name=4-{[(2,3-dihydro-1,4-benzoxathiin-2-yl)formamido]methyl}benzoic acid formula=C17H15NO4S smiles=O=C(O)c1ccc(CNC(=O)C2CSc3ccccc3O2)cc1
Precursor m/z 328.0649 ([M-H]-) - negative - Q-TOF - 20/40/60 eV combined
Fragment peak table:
125.005: 1.000; 328.066: 0.379; 284.071: 0.169; 151.026: 0.093
CCS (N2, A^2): 206.8
